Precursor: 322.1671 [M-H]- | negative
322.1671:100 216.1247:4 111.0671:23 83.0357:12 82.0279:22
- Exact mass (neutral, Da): 323.1746
- Chemical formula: C18H21N5O
- Which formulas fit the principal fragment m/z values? 83.0357 C2H3N4-; 82.0279 C2H2N4-
- Putative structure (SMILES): CCOc1ccc(CNc2ccc(CNc3ncn[nH]3)cc2)cc1
- Instrument: Orbitrap ID-X
- CE: NCE 20%
